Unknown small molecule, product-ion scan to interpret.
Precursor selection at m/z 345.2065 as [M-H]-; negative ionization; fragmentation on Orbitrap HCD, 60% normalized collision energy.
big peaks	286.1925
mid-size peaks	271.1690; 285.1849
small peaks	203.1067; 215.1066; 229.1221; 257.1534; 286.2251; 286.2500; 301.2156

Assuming [M-H]-, what neutral mass results? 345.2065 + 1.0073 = 346.2138 Da.
Even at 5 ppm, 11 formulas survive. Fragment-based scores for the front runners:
C11H28F2N6O4 -0.7 ppm, 98%
C15H31N4O3P +1.2 ppm, 95%
C21H30O4 -1.8 ppm, 98%
Parsimony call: C21H30O4 (-1.8 ppm, RDBE 7) beats C11H28F2N6O4, which covers the fragments equally but needs more heteroatom kinds.
MS2 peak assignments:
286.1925 C19H26O2-, loss of C2H3O2
285.1849 C19H25O2-, loss of C2H4O2
271.1690 C18H23O2-, loss of C3H6O2
These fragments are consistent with 12-O-Methylcarnosic acid, C21H30O4 (COc1c(C(C)C)cc2c(c1O)C1(C(=O)O)CCCC(C)(C)C1CC2).
What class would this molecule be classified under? Diterpenoids
